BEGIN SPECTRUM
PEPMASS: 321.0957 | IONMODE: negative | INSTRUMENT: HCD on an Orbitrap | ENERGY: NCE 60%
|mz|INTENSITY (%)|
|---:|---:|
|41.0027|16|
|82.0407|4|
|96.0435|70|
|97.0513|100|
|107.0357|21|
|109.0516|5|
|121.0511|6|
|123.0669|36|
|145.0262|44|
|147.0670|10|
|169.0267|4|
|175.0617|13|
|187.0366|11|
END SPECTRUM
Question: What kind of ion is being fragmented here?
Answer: [M-H]-
Question: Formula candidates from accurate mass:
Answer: C14H17F3O5 (+0.5 ppm), C15H13F3N4O (-3.6 ppm), C10H19N4O6P (-3.9 ppm), C7H15ClF4N8 (-4.5 ppm), C14H21Cl2FN2O (+4.6 ppm); 33 CHNOPSFCl formulas within 5 ppm
Question: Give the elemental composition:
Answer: C15H13F3N4O
Question: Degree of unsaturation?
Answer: 10
Question: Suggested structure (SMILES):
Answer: Cc1nc(NCc2ccc(-c3cccc(C(F)(F)F)c3)o2)n[nH]1
